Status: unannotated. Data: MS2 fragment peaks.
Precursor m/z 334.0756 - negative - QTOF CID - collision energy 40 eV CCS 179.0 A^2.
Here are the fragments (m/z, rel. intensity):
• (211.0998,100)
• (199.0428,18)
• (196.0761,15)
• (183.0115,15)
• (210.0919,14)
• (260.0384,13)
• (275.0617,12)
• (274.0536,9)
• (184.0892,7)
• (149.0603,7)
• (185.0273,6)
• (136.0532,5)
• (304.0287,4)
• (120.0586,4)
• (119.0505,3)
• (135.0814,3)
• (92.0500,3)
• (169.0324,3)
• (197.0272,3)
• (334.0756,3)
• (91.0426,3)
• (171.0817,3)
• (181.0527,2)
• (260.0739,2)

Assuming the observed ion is [M-H]-, M is 334.0756 + 1.0073 = 335.0829 Da.
Of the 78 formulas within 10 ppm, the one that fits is C16H17NO5S (+0.4 ppm, RDBE 9).
Fragment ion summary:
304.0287 C14H10NO5S-, loss of C2H6
275.0617 C14H13NO3S-, loss of C2H3O2
274.0536 C14H12NO3S-, loss of C2H4O2
260.0384 C13H10NO3S-, loss of C3H6O2 (methyl acetate or propionic acid)
199.0428 C9H11O3S-, loss of C7H5NO2
185.0273 C8H9O3S-, loss of C8H7NO2
183.0115 C8H7O3S-, loss of C8H9NO2
Bond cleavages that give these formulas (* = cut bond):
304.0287 *c1cc(S(=O)(=O)Nc2cccc(C(=O)O)c2)ccc1OC
260.0384 *c1cccc(NS(=O)(=O)c2ccc(OC)c(*)c2)c1
199.0428 *S(=O)(=O)c1ccc(OC)c(CC)c1
Compound: 3-(3-ethyl-4-methoxybenzenesulfonamido)benzoic acid. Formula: C16H17NO5S. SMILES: CCc1cc(S(=O)(=O)Nc2cccc(C(=O)O)c2)ccc1OC.
